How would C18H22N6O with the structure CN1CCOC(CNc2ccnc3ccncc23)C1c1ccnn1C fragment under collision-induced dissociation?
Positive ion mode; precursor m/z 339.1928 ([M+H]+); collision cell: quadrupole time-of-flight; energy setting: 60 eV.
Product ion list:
158.072; 100 <C9H8N3+>
157.064; 12
131.061; 22 <C8H7N2+>
130.052; 13 <C8H6N2+>
129.046; 3 <C8H5N2+>
125.072; 3 <C6H9N2O+>
122.072; 3 <C6H8N3+>
104.050; 4 <C7H6N+>
